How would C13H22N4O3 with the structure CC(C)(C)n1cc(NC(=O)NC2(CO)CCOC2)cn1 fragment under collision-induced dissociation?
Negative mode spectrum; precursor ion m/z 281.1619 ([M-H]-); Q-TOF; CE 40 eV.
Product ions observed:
ProductMz|relative abundance %
163.0999|5
142.0499|59
138.1033|15
116.0720|6
112.0400|7
108.0206|9
84.0480|5
81.0337|100
Collision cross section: 175.8
